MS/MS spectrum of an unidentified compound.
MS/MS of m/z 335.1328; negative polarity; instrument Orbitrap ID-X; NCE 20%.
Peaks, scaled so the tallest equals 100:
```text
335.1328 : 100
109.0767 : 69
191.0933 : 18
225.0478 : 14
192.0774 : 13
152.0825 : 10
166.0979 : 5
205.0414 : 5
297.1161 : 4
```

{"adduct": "[M-H]-", "formula": "C16H18F2N4O2", "smiles": "CCc1nc(N)n(CC(=O)NCc2ccc(F)cc2F)c(=O)c1C"}
